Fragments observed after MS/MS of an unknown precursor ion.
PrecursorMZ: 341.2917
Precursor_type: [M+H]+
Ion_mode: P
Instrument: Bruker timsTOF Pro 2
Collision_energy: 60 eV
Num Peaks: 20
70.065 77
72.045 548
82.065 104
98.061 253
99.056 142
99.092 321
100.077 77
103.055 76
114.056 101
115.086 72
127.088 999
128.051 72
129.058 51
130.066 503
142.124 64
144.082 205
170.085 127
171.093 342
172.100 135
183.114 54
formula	C18H36N4O2
smiles	C(C)N(C(=O)N1CCN(CC2CN(C(C)C)CCO2)CC1)C(C)C
